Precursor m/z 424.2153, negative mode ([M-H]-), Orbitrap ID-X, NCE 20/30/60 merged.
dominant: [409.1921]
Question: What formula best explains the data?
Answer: C23H28FN5O2
Question: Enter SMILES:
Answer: CCc1ncnc(N(C)CC2CCN(C(=O)c3[nH]c4ccccc4c3OC)CC2)c1F
